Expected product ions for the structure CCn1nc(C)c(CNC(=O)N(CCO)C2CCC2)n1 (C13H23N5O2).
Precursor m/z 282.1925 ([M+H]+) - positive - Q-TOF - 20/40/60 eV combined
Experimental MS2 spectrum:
74.0602, 8 | 88.0394, 14 | 96.0563, 19 | 116.1077, 55 | 124.0872, 100 | 141.1140, 8 | 142.0868, 10 | 282.1930, 4
Ion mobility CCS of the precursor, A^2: 167.8
